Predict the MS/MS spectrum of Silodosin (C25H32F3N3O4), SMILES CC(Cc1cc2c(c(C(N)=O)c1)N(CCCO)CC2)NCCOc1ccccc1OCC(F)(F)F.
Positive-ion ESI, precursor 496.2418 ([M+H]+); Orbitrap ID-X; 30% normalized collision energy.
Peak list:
dominant [> 30 %]: 200.1070 244.1330 261.1596 | intermediate [5–30 %]: 262.1049 | minor [≤ 5 %]: 172.1121 218.1541 226.1227 461.2050
